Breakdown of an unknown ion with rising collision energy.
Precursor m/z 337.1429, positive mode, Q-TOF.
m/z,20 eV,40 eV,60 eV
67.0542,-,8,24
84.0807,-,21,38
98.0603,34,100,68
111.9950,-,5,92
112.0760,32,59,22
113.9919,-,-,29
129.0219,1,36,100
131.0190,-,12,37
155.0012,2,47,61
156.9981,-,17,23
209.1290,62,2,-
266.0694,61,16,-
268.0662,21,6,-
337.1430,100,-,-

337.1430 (C16H22ClN4O2+) rules the low-energy spectrum, and 129.0219 (C5H6ClN2+) rules the high-energy one.
ADDUCT: [M+H]+
FRAGMENTS: 266.0694 C12H13ClN3O2+, 209.1290 C11H17N2O2+, 155.0012 C6H4ClN2O+, 129.0219 C5H6ClN2+, 112.0760 C6H10NO+, 111.9950 C5H3ClN+, 98.0603 C5H8NO+, 84.0807 C5H10N+
FORMULA: C16H21ClN4O2
SMILES: O=C(Nc1cc(Cl)ccn1)C1CCN(C(=O)N2CCCC2)CC1
